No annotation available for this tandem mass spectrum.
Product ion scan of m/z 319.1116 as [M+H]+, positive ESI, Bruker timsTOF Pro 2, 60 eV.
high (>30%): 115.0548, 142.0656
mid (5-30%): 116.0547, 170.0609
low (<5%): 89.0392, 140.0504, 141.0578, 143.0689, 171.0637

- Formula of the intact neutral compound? C16H18N2O3S
- Elucidated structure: CS(=O)(=O)C1CCN(C(=O)c2c[nH]cc2-c2ccccc2)C1
